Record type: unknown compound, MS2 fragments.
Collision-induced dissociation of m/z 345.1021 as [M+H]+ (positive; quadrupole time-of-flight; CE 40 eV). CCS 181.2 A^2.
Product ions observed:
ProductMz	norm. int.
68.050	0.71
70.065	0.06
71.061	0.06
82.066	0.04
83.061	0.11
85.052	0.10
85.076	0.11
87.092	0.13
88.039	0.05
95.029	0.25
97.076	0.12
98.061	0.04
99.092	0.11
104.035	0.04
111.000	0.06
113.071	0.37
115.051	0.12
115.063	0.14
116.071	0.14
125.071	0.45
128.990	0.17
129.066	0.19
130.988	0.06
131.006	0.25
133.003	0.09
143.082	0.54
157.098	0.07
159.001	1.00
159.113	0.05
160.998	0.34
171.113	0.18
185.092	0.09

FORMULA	C15H18ClFN2O4
SMILES	O(CC(=O)N1CCN(C(=O)OCC)CC1)c1ccc(F)cc1Cl
